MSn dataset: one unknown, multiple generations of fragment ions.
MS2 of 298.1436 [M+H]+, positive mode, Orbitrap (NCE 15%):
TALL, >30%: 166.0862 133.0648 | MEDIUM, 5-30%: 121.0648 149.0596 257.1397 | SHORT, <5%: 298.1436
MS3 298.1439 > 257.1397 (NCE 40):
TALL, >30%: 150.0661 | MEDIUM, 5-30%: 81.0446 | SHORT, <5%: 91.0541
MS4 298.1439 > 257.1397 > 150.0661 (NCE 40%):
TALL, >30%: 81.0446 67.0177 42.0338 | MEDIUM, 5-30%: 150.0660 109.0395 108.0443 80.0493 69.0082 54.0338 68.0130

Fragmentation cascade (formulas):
C18H20NO3+ -(C2HO)-> C16H19NO2+
{"formula": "C18H19NO3", "smiles": "COc1cccc(CC(=O)NC2c3ccccc3CC2O)c1"}
